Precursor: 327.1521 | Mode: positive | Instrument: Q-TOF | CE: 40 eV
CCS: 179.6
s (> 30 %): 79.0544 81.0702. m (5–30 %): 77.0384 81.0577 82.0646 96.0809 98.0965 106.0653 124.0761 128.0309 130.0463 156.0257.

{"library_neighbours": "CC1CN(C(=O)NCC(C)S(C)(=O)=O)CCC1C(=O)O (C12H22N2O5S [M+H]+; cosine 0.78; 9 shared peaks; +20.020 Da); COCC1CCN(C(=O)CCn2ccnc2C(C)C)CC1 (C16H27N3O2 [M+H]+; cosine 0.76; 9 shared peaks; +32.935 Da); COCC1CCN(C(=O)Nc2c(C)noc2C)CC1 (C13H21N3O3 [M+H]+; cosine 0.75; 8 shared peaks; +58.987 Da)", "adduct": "[M+H]+", "formula": "C16H20F2N2O3", "diagnostic_ions": "77.0384 = phenyl", "groups": "amide; benzene ring; aryl fluoride", "smiles": "C1(OCC)CC(NC(=O)C(=O)Nc2cc(F)cc(F)c2)C1(C)C"}
